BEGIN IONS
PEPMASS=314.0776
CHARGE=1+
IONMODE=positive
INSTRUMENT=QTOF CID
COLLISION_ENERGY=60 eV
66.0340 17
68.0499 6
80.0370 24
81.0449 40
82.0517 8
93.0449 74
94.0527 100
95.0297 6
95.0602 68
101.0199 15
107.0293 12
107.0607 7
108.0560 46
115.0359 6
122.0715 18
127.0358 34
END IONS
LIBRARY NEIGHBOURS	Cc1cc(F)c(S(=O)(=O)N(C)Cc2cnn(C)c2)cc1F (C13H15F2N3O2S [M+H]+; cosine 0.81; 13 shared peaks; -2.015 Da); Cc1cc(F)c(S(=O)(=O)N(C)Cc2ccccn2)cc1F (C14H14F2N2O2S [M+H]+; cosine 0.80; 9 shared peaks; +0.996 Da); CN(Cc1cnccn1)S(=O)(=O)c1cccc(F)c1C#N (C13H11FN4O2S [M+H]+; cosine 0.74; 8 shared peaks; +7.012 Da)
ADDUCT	[M+H]+
CANDIDATE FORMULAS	C10H14F3N3O3S (-1.5 ppm), C9H17Cl2N5O3 (-1.7 ppm), C13H13F2N3O2S (+2.1 ppm), C12H12FN3O6 (-2.2 ppm), C8H8F5N7O (-2.3 ppm); 58 CHNOPSFCl formulas within 10 ppm
FORMULA	C13H13F2N3O2S
PRECURSOR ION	C13H14F2N3O2S+
SMILES	Cc1cc(F)c(S(=O)(=O)N(C)Cc2cnccn2)cc1F
